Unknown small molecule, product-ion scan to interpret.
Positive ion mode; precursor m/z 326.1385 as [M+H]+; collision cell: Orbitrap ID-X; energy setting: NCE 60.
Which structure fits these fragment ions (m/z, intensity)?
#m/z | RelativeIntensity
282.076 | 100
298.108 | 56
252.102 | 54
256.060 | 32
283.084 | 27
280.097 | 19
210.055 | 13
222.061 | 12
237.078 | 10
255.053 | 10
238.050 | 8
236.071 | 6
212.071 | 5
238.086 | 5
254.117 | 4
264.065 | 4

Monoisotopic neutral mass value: 325.1314
Any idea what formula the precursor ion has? C19H20NO4+
Fragment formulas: 298.108 C17H16NO4+; 283.084 C16H13NO4+; 282.076 C16H12NO4+; 280.097 C17H14NO3+; 256.060 C14H10NO4+; 252.102 C16H14NO2+; 237.078 C15H11NO2+; 210.055 C13H8NO2+
What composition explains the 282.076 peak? C16H12NO4+
Which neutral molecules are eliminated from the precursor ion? C2H4 (ethylene) to 298.108; C2H6O (ethanol) to 280.097; C3H6O2 (C3H6O2 (methyl acetate or propionic acid)) to 252.102
Anyone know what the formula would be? C19H19NO4
Count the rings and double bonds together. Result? 11
Functional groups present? ester, benzene ring, pyridine
Elucidated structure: c12cc(C(C)C)ccc1oc1nc(C)c(C(=O)OCC)cc1c2=O
Any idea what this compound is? ethyl 7-isopropyl-2-methyl-5-oxo-5H-chromeno[2,3-b]pyridine-3-carboxylate
